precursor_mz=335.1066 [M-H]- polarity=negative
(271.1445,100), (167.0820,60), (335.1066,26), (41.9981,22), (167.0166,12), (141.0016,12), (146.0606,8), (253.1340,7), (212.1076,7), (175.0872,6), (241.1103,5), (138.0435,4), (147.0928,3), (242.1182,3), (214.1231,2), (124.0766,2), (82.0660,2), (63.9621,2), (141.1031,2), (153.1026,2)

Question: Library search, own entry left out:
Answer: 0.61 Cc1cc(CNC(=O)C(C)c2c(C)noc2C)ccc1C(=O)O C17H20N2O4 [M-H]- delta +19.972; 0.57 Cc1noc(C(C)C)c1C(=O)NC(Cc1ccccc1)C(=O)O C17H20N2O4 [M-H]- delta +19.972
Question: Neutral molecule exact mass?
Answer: 336.1144
Question: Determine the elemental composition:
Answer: C16H20N2O4S
Question: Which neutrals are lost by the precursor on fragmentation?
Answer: O2S (sulfur dioxide) to 271.1445
Question: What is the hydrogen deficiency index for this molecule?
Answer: 8
Question: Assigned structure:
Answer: CNC(=O)C1(NC(=O)C2Cc3ccccc3S2(=O)=O)CCCC1
Question: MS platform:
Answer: Orbitrap ID-X
Question: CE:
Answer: stepped or merged NCE 20/30/60
